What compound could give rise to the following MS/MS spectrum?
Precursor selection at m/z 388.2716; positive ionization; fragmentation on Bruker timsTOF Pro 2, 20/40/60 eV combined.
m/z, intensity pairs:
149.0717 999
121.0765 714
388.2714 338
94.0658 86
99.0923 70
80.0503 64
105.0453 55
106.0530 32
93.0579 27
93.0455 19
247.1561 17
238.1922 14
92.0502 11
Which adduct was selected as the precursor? [M+H]+. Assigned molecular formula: C21H33N5O2. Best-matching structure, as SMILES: CC1CCCC(NC(=O)CN2CCN(C(=O)c3cnn(C)c3C3CC3)CC2)C1.
